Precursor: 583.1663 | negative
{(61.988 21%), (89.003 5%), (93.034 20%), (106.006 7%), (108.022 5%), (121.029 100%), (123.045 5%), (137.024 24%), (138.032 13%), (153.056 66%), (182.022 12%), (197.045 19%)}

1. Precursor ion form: [M-H]-
2. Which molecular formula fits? C26H32O15
3. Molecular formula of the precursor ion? C26H31O15-
4. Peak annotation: 197.045 C9H9O5-; 182.022 C8H6O5-; 153.056 C8H9O3-; 138.032 C7H6O3-; 137.024 C7H5O3-; 121.029 C7H5O2-; 106.006 C6H2O2-; 93.034 C6H5O-
5. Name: Seguinoside F
6. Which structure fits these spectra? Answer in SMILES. COc1cc(C(=O)OCC2(O)COC(OC3C(Oc4ccc(O)cc4)OC(CO)C(O)C3O)C2O)cc(OC)c1O
7. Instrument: Orbitrap ID-X
8. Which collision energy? NCE 60%
